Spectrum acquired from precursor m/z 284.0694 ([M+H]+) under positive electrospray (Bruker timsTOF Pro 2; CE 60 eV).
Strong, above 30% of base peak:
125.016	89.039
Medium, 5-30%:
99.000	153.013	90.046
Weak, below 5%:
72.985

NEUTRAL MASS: 283.0611
DIAGNOSTIC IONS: 125.016 = chlorobenzyl
FORMULA: C13H14ClNO4
RDBE: 7
SMILES: Cc1cc(C(=O)N2CCOC(C(=O)O)C2)ccc1Cl
